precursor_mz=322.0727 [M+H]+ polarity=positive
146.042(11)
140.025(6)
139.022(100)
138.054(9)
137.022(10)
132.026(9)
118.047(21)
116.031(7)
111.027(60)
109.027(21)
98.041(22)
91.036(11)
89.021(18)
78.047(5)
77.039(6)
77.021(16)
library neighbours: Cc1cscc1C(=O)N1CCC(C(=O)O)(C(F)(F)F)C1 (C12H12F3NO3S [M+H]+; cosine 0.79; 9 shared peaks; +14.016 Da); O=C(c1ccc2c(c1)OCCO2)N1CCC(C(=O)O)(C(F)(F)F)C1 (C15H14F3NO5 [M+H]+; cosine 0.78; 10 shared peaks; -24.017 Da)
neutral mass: 321.0646
candidate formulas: C8H18ClFN3O5P (-0.7 ppm), C9H18Cl2FN3O4 (-1.3 ppm), C13H14F3NO3S (+2.4 ppm), C13H20ClNO2S2 (+9.4 ppm); 72 CHNOPSFCl formulas within 10 ppm
formula: C13H14F3NO3S
fragments: 118.047 C5H6F2N+, 109.027 C4H4F3+, 89.021 C4H3F2+
groups: carboxylic acid, amide, pyrrolidine, thiophene, trifluoromethyl
smiles: c1sc(C)c(C)c1C(=O)N1CCC(C(=O)O)(C(F)(F)F)C1
name: 1-(4,5-dimethylthiophene-3-carbonyl)-3-(trifluoromethyl)pyrrolidine-3-carboxylic acid
instrument: Bruker timsTOF Pro 2
collision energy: 60 eV
ccs: 165.2
